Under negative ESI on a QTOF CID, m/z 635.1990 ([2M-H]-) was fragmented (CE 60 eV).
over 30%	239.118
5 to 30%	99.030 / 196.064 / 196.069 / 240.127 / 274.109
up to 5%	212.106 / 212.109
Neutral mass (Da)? 318.1038. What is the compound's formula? C16H18N2O3S. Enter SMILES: CC(C)Cc1nc(C(=O)Nc2cccc(CC(=O)O)c2)cs1.
